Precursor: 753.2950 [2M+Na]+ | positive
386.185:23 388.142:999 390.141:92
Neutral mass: 365.1522. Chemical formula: C16H23N5O3S. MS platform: Bruker timsTOF Pro 2. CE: 20 eV. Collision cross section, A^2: 273.2.
